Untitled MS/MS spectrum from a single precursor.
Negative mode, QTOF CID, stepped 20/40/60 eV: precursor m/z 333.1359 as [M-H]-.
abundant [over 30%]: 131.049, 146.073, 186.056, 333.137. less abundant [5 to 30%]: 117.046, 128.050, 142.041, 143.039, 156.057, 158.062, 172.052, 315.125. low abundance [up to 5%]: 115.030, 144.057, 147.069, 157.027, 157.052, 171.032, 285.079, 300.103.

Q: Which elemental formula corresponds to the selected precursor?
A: C19H17N4O2-
Q: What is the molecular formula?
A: C19H18N4O2
Q: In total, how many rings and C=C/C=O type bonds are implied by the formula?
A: 13
Q: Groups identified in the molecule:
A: amide; methoxy; aniline nitrogen; nitrile; benzene ring; indole
Q: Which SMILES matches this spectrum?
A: CNc1ccc(C#N)cc1NC(=O)Cc1c[nH]c2ccc(OC)cc12
